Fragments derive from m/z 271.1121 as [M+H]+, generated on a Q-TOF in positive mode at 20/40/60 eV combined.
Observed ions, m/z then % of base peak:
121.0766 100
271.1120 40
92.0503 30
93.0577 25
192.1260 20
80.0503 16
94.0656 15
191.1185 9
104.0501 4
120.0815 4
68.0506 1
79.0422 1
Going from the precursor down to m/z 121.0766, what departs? C5H10O3S
Which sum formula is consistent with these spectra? C12H18N2O3S
DBE: 5
Which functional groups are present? amide; pyridine
Structure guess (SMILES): CN(Cc1cccnc1)C(=O)C(C)(C)S(C)(=O)=O
